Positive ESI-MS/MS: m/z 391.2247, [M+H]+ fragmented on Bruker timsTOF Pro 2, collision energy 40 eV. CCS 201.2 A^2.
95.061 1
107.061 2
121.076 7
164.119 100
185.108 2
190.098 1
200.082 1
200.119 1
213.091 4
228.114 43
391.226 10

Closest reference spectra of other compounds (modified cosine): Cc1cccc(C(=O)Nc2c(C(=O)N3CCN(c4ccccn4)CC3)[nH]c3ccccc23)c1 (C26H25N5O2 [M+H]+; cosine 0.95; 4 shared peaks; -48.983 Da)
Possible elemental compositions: C22H26N6O (+1.6 ppm), C17H26F4N6 (+4.9 ppm), C18H32ClFN4O2 (-6.0 ppm), C19H36ClN2O2P (-7.4 ppm); 64 CHNOPSFCl formulas within 10 ppm
Top-ranked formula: C22H26N6O
Which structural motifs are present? urea, benzene ring, pyridine, piperazine, pyrazole
Which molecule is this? N-[5-ethyl-1-(3-methylphenyl)-1H-pyrazol-4-yl]-4-(pyridin-4-yl)piperazine-1-carboxamide
Candidate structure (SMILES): CCc1c(NC(=O)N2CCN(c3ccncc3)CC2)cnn1-c1cccc(C)c1
